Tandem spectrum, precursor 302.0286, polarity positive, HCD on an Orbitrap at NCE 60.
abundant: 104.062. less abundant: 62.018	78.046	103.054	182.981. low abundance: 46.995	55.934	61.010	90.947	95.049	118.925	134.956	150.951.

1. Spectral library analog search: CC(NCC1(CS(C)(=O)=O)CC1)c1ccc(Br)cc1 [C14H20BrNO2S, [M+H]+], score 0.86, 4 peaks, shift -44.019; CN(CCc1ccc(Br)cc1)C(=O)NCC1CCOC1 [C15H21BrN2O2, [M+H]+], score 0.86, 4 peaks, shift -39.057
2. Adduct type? [M+H]+
3. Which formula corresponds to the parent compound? C14H12BrN3
4. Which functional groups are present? nitrile; benzene ring; pyridine; aryl bromide
5. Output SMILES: N#Cc1cccnc1NCCc1ccc(Br)cc1
